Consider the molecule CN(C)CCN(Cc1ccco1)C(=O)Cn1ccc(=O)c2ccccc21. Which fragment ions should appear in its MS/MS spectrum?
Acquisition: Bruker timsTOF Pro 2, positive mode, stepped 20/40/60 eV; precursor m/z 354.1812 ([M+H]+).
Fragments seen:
72.081:7 81.034:17 103.055:3 113.071:5 114.079:4 129.103:53 130.066:23 158.061:22 169.134:24 186.056:68 209.129:100 354.182:22
Collision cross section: 182.5
